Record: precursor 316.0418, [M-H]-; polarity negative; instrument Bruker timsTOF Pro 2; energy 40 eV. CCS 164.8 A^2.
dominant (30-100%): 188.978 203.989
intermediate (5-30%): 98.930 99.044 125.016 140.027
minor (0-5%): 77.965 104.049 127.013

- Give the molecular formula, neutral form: C13H16ClNO4S
- Which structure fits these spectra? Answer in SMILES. Cc1ccc(Cl)c(S(=O)(=O)N2CCCC2(C)C(=O)O)c1
